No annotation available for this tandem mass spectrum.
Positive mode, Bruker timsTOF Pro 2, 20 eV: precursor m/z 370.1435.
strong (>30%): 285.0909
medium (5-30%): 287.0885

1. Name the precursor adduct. [M+H]+
2. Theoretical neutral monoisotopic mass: 369.1358
3. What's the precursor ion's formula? C16H24N3O5S+
4. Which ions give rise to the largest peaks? 285.0909 C12H17N2O4S+
5. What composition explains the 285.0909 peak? C12H17N2O4S+
6. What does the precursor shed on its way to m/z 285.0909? C4H7NO
7. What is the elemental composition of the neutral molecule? C16H23N3O5S
8. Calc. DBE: 7
9. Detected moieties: sulfonamide, urea, benzene ring, piperazine
10. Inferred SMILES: CCCNC(=O)N1CCN(S(=O)(=O)c2ccc3c(c2)OCCO3)CC1
11. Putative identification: 4-(2,3-dihydro-1,4-benzodioxine-6-sulfonyl)-N-propylpiperazine-1-carboxamide
